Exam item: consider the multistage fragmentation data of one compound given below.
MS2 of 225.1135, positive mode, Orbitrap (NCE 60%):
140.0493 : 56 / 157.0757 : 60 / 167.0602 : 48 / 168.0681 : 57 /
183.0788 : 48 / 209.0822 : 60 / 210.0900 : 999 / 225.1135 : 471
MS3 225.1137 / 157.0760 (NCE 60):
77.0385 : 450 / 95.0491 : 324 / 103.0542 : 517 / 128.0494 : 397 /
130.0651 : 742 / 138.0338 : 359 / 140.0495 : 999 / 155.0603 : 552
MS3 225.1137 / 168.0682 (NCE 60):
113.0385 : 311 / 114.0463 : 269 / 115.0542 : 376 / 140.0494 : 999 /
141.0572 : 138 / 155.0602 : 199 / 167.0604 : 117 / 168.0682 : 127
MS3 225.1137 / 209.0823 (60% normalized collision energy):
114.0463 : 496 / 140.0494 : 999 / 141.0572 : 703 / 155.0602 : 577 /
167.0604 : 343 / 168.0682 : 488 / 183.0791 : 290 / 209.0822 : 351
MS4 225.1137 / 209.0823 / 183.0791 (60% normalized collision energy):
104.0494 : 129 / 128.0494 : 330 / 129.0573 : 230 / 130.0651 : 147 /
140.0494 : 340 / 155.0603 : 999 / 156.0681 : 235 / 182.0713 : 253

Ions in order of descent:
C13H13N4+, minus CH4 gives C12H9N4+, minus CN gives C11H9N3+
Q: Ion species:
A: [M+H]+
Q: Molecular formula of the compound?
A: C13H12N4
Q: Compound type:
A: Organoheterocyclic compounds / Imidazopyridines
Q: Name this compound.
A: PhIP
Q: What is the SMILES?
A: Cn1c(N)nc2ncc(-c3ccccc3)cc21
